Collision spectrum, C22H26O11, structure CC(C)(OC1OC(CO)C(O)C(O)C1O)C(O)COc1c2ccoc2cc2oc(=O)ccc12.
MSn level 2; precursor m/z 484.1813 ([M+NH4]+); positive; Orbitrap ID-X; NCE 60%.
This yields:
strong (>30%): 203.0340 [C11H7O4+]
medium (5-30%): 85.0281 [C4H5O2+] 147.0439 159.0440 [C10H7O2+] 201.0183 [C11H5O4+] 202.0262 [C11H6O4+]
weak (<5%): 59.0489 [C3H7O+] 69.0331 [C4H5O+] 131.0489 173.0234 [C10H5O3+] 175.0391 [C10H7O3+] 287.0922 [C16H15O5+]
